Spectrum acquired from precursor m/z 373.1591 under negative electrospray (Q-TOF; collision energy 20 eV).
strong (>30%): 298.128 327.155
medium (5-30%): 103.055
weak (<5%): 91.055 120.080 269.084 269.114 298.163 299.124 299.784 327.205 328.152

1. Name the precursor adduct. [M+HCOO]-
2. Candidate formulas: C19H24N2OS (-0.1 ppm), C14H27F2O4P (-1.8 ppm), C24H21F (-5.6 ppm), C19H21FN2O2 (+6.7 ppm), C13H26F2N2O3S (-7.1 ppm); 43 CHNOPSFCl formulas within 10 ppm
3. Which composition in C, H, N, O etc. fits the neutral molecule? C19H24N2OS
4. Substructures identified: amide, primary amine, thioether, benzene ring
5. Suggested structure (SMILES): c1cc(C(C)NC(=O)C(CN)c2ccccc2)ccc1SCC
6. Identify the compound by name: 3-amino-N-{1-[4-(ethylsulfanyl)phenyl]ethyl}-2-phenylpropanamide
